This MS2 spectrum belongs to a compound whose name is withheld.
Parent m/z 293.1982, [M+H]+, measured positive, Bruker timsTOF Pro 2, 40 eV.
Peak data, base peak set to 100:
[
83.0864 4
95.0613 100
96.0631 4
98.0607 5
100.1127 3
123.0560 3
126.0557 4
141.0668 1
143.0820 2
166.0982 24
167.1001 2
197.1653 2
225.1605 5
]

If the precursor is [M+H]+, then M = 293.1982 - 1.0073 = 292.1909 Da.
Within 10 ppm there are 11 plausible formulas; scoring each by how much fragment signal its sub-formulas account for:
C15H24N4O2 +3.4 ppm, 97%
C8H21FN10O +8.7 ppm, 76%
C10H22F2N8 -9.0 ppm, 71%
C15H24N4O2 accounts for m/z 126.0557 as C6H8NO2+, something the runner-up C8H21FN10O cannot do.
Consensus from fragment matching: C15H24N4O2 (+3.4 ppm error, RDBE 6).
Given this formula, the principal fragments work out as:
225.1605 C12H21N2O2+, loss of C3H4N2
166.0982 C8H12N3O+, loss of C7H13NO
126.0557 C6H8NO2+, loss of C9H17N3
98.0607 C5H8NO+, loss of C10H17N3O
95.0613 C5H7N2+, loss of C10H18N2O2
Possible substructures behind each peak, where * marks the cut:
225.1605 *C(C)C(=O)N(C)CC(=O)N1CCCC1(C)C
166.0982 *CN(C)C(=O)C(C)n1cccn1
126.0557 *C(=O)CN(C)C(=O)C(*)C
98.0607 *CN(C)C(=O)C(*)C
Candidate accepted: n1(C(C)C(=O)N(C)CC(=O)N2CCCC2(C)C)cccn1, C15H24N4O2.
Stereochemical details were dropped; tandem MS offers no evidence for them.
